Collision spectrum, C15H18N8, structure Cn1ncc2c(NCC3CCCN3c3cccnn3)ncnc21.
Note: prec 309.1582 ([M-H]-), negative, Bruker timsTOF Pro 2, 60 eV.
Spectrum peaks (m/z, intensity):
65.013 3
79.030 9 C4H3N2-
81.047 5 C4H5N2-
94.042 17 C4H4N3-
106.029 27
119.050 4 C6H5N3-
121.051 34 C5H5N4-
131.022 2 C5HN5-
131.036 4 C6H3N4-
133.040 22 C5H3N5-
134.103 2
136.086 3
146.047 16 C6H4N5-
148.062 100 C6H6N5-
CCS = 185.6
